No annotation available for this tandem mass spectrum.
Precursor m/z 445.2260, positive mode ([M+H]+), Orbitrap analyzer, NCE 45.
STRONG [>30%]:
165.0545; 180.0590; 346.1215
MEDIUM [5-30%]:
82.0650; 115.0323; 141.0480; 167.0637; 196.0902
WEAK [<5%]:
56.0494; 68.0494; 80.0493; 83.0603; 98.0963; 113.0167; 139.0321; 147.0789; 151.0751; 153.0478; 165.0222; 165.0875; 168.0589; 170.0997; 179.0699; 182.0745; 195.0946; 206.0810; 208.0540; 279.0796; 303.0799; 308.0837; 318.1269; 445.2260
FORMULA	C23H32N4O3S
SMILES	COc1ccc(C(=O)N2CCN(c3nc(CN4CCC(C)CC4)cs3)CC2)c(OC)c1
NAME	1-(2,4-DIMETHOXYBENZOYL)-4-{4-[(4-METHYLPIPERIDIN-1-YL)METHYL]-1,3-THIAZOL-2-YL}PIPERAZINE
